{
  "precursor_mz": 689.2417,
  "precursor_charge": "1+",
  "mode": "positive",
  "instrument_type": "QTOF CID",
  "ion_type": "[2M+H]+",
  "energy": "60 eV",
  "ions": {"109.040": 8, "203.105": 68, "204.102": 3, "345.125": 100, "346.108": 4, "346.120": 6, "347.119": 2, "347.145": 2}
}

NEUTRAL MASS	344.1170
FORMULA	C16H19F3N2OS
FRAGMENTS	345.125 C16H20F3N2OS+
